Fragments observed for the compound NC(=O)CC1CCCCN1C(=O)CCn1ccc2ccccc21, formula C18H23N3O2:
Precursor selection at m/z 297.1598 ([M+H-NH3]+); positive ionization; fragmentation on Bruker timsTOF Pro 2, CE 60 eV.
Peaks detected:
strong (>30%): 130.066 [C9H8N+]
medium (5-30%): 77.039 [C6H5+] 103.054 104.059
CCS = 160.0
